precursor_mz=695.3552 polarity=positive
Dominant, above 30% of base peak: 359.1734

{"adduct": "[2M+Na]+", "neutral_mass": "336.1838", "formula": "C21H24N2O2", "fragments": "359.1734 C21H24N2NaO2+", "instrument": "Bruker timsTOF Pro 2", "collision_energy": "60 eV", "ccs": "267.7"}
